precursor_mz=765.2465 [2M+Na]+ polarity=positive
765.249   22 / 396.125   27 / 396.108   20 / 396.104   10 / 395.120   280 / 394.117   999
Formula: C17H20F3N3OS
Instrument: Bruker timsTOF Pro 2
Collision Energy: 20/40/60 eV combined
Ccs: 254.7
